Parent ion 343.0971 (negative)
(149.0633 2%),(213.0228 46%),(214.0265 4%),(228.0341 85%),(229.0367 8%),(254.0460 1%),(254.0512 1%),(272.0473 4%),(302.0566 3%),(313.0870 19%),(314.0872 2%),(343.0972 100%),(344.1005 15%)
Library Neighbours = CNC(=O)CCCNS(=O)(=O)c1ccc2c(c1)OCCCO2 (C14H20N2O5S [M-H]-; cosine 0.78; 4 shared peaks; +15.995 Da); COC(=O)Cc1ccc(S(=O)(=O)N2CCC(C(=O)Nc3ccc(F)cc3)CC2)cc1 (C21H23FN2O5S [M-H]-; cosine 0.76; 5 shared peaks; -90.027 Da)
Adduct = [M-H]-
Neutral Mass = 344.1042
Formula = C14H20N2O6S
Fragments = 313.0870 C13H17N2O5S-; 272.0473 C10H12N2O5S-; 228.0341 C9H10NO4S-; 213.0228 C9H9O4S-
Neutral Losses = CH2O (formaldehyde) to 313.0870
Smiles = CONC(=O)CCCNS(=O)(=O)c1ccc2c(c1)OCCCO2
Name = 4-(3,4-dihydro-2H-1,5-benzodioxepine-7-sulfonamido)-N-methoxybutanamide
Instrument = Bruker timsTOF Pro 2
Collision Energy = 20 eV
Ccs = 172.0
